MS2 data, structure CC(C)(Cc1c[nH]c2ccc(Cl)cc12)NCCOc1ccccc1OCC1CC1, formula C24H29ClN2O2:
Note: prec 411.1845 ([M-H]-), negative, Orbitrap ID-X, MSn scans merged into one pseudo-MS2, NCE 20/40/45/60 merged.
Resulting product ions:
80.027 ... 3 | 108.022 ... 94 | 109.029 ... 3 (C6H5O2-) | 163.019 ... 10 | 163.076 ... 18 (C10H11O2-) | 176.027 ... 2 | 190.043 ... 2 (C11H9ClN-) | 195.008 ... 4 | 204.058 ... 13 (C12H11ClN-) | 247.100 ... 86 (C14H16ClN2-) | 411.183 ... 100 (C24H28ClN2O2-)
